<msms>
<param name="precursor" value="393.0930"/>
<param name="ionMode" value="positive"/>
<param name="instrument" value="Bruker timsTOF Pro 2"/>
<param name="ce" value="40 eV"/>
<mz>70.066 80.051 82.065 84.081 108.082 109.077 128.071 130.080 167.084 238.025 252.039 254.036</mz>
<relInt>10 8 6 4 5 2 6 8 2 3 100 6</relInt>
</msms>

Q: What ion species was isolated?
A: [M+H]+
Q: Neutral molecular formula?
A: C17H21BrN4O2
Q: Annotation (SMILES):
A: O=C(O)Cn1cc(CCN2CCC(c3cccc(Br)c3)CC2)nn1
